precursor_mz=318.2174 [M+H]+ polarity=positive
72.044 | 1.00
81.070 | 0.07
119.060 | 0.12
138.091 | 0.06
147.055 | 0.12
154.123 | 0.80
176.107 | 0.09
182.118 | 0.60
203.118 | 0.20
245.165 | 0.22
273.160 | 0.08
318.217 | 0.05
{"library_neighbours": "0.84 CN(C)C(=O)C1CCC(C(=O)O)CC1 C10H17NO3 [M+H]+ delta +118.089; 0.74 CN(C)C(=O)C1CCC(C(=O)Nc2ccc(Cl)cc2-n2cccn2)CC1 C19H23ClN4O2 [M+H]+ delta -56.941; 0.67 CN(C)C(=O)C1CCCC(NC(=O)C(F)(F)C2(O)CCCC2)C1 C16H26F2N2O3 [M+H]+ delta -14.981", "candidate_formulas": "C18H27N3O2 (-0.6 ppm), C13H28ClN7 (+2.1 ppm), C13H27F4N3O (+3.5 ppm); 7 CHNOPSFCl formulas within 5 ppm", "formula": "C18H27N3O2", "smiles": "C1(C(=O)N(C)C)CCC(C(=O)Nc2cncc(C(C)C)c2)CC1", "instrument": "Orbitrap ID-X, MSn scans merged into one pseudo-MS2", "collision_energy": "NCE 20/30/40/60 merged"}
